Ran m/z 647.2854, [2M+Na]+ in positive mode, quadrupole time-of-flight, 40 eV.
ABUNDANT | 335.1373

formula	C18H20N2O3
fragments	335.1373 C18H20N2NaO3+
